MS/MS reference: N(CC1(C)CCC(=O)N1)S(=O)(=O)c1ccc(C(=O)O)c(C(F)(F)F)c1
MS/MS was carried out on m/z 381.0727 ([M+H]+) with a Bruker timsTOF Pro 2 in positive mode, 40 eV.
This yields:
84.0803 | 25 / 92.0477 | 15 / 98.0605 | 20 / 112.0738 | 11 / 188.0324 | 68 / 189.0175 | 27 / 202.0484 | 59 / 214.9829 | 16 / 217.0300 | 11 / 236.9856 | 14 / 282.0674 | 12 / 282.0779 | 13 / 299.0979 | 70 / 300.1069 | 17 / 323.0488 | 100 / 323.0972 | 12
Ion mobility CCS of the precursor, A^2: 202.2
